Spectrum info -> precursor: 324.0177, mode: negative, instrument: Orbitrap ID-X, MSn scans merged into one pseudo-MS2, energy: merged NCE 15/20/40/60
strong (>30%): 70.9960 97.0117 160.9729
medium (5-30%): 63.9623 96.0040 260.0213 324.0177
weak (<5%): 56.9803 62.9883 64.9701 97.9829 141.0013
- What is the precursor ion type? [M-H]-
- What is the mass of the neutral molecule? 325.0254
- Determine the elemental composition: C11H13F2NO4S2
- Major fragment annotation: 260.0213 C10H11FNO2S2-, 97.0117 C5H5S-, 96.0040 C5H4S-, 63.9623 O2S-
- Connectivity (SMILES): Cc1ccsc1S(=O)(=O)N1CCC(C(=O)O)C(F)(F)C1
